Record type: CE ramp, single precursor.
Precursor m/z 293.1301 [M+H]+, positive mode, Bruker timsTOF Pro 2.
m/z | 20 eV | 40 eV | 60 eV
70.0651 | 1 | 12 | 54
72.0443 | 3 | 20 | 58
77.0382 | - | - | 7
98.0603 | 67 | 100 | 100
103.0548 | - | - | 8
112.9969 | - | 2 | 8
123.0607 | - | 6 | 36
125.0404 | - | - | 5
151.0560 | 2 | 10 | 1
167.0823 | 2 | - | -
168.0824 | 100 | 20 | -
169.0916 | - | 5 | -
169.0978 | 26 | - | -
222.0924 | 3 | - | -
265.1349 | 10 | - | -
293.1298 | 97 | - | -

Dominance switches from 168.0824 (C9H11FNO+) to 98.0603 (C5H8NO+) across the collision energy range.
Q: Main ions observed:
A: 168.0824 C9H11FNO+, 123.0607 C8H8F+, 98.0603 C5H8NO+, 72.0443 C3H6NO+, 70.0651 C4H8N+
Q: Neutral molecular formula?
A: C15H17FN2O3
Q: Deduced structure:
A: O=C1CCCC(C(=O)N2CCOc3cccc(F)c3C2)N1
Q: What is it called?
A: (6R)-6-(6-fluoro-2,3,4,5-tetrahydro-1,4-benzoxazepine-4-carbonyl)piperidin-2-one
